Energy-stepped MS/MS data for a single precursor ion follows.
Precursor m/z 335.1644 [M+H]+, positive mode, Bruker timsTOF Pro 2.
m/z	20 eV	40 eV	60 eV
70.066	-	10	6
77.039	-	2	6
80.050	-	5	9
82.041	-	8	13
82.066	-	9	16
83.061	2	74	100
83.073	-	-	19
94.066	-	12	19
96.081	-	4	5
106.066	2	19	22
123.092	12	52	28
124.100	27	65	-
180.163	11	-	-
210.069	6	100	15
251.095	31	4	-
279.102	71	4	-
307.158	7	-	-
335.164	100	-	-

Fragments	279.102 C13H16ClN4O+, 210.069 C11H13ClNO+, 123.092 C7H11N2+, 83.073 C5H9N+, 82.066 C5H8N+, 82.041 C3H4N3+
Formula	C17H23ClN4O
Smiles	CC(C)(C)n1cc(CN2CCC(Oc3ccccc3Cl)C2)nn1
